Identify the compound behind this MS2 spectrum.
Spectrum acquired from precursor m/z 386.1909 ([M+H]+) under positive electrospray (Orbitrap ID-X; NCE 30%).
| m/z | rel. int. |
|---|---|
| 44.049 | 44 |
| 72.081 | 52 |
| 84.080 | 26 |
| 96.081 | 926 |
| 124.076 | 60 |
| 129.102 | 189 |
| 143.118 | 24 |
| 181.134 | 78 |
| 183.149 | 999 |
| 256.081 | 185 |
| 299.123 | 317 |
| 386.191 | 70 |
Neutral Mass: 385.1838
Precursor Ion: C16H23F3N7O+
Formula: C16H22F3N7O
Groups: amide, tertiary amine, aniline nitrogen, piperidine, pyrimidine, trifluoromethyl
Smiles: CCCNC(=O)CN1CCC(Nc2cc(C(F)(F)F)nc3ncnn23)CC1
